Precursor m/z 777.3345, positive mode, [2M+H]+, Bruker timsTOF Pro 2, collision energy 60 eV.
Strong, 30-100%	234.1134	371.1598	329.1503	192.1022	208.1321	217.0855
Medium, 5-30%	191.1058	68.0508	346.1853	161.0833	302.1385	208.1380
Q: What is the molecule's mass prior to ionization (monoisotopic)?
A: 388.1634
Q: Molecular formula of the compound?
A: C20H24N2O6
Q: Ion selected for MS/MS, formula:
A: C40H49N4O12+
Q: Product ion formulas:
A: 371.1598 C20H23N2O5+; 329.1503 C18H21N2O4+; 234.1134 C13H16NO3+; 208.1321 C12H18NO2+; 192.1022 C11H14NO2+
Q: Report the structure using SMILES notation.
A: COc1cc2c(cc1OC)C(CC(=O)O)N(C(=O)Cc1c(C)noc1C)CC2
